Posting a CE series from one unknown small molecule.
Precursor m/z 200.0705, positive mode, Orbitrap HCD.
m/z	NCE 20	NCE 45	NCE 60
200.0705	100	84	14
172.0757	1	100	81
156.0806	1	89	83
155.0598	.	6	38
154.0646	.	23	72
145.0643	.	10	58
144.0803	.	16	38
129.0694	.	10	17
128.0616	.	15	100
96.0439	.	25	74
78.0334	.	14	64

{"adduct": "[M+H]+", "fragments": "172.0757 C11H10NO+, 156.0806 C11H10N+, 154.0646 C11H8N+, 96.0439 C5H6NO+, 78.0334 C5H4N+", "formula": "C12H9NO2", "name": "3-Phenylisonicotinic acid", "smiles": "O=C(O)c1ccncc1-c1ccccc1"}
